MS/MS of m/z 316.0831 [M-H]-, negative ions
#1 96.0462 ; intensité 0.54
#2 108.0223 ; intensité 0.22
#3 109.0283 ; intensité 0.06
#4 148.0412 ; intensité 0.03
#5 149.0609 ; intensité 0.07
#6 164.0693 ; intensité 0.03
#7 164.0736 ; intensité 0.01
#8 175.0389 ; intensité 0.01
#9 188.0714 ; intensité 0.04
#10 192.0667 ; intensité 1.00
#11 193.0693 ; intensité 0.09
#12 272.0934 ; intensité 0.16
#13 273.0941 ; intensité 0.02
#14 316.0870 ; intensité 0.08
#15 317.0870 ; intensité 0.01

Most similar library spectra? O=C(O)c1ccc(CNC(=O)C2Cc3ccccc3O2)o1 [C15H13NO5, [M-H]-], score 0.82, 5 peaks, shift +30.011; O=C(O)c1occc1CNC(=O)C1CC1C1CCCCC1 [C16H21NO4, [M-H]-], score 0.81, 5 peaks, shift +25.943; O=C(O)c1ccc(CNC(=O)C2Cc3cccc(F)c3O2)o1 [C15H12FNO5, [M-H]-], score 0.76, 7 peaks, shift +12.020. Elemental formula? C16H15NO6. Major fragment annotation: 272.0934 C15H14NO4-; 192.0667 C10H10NO3-; 149.0609 C9H9O2-; 108.0223 C6H4O2-; 96.0462 C5H6NO-. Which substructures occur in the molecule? carboxylic acid; amide; benzene ring; furan. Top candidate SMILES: c1ccc2c(c1)OC(C)C(C(=O)NCc1ccc(C(=O)O)o1)O2. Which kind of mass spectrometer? Bruker timsTOF Pro 2. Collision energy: 20 eV. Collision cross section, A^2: 176.9.
